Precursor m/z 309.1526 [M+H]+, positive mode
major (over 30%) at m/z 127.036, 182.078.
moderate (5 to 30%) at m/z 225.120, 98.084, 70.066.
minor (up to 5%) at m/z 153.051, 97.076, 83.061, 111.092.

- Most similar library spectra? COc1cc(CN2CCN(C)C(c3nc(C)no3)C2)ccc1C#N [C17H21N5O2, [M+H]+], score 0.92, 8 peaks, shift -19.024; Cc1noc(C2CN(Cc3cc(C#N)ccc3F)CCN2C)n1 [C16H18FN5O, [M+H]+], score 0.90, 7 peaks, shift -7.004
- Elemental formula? C15H18F2N4O
- Annotated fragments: 225.120 C12H15F2N2+; 182.078 C10H10F2N+; 127.036 C7H5F2+
- Product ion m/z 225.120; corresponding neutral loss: C3H4N2O
- Which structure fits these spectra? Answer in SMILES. C1C(c2nc(C)no2)N(C)CCN1Cc1cccc(F)c1F
- Instrument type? Bruker timsTOF Pro 2
- CE: 40 eV
- Collision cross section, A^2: 170.9
